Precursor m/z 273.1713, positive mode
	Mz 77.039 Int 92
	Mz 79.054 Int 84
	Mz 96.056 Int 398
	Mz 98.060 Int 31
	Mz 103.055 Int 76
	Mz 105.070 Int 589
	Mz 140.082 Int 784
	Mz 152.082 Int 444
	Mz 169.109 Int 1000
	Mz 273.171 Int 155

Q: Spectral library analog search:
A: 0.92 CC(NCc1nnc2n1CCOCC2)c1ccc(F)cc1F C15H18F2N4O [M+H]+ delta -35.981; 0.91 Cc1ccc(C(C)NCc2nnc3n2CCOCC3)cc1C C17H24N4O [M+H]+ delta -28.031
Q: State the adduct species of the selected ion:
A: [M+H]+
Q: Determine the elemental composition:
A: C15H20N4O
Q: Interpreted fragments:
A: 169.109 C7H13N4O+, 152.082 C7H10N3O+, 140.082 C6H10N3O+, 105.070 C8H9+, 103.055 C8H7+, 96.056 C4H6N3+, 79.054 C6H7+, 77.039 C6H5+
Q: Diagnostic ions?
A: 77.039 = phenyl
Q: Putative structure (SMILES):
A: c12nnc(CNC(C)c3ccccc3)n1CCOCC2
Q: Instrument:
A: Bruker timsTOF Pro 2
Q: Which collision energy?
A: stepped 20/40/60 eV
Q: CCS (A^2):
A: 159.4
